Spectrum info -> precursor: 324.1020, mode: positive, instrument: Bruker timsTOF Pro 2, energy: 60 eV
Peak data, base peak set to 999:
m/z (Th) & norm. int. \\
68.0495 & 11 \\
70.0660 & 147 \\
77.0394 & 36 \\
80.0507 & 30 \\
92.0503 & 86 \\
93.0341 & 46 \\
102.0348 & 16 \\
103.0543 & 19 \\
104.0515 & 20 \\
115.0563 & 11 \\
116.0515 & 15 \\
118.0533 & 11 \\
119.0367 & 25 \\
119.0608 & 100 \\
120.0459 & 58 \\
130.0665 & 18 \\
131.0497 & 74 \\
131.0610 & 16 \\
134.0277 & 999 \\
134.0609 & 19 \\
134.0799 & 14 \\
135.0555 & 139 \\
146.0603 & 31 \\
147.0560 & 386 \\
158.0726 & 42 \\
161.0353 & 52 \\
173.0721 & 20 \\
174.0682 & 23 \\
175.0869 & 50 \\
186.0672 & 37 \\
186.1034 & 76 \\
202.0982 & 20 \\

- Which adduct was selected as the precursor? [M+H]+
- Exact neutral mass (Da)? 323.0940
- The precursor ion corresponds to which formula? C14H18N3O4S+
- Suggest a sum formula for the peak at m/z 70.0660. C4H8N+
- What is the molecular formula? C14H17N3O4S
- Unsaturation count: 8
- Which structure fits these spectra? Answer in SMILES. C1CCS(=O)(=O)N1Cc1nc(-c2ccccc2OCC)no1
- Which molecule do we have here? 2-{[3-(2-ethoxyphenyl)-1,2,4-oxadiazol-5-yl]methyl}-1lambda6,2-thiazolidine-1,1-dione
